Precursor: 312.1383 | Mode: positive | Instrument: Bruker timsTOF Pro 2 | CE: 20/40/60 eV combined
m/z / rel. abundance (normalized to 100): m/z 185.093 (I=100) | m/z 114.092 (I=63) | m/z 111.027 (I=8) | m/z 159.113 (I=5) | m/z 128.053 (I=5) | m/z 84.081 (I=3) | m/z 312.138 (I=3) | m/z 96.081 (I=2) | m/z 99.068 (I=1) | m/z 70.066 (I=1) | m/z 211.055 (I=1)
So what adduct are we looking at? [M+H]+. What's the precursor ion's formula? C14H22N3O3S+. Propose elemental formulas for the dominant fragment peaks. 185.093 C8H13N2O3+, 114.092 C6H12NO+, 111.027 C6H7S+. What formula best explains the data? C14H21N3O3S. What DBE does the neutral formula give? 6. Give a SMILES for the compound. CC1CN(CC(=O)NC(=O)NCCc2cccs2)CCO1.
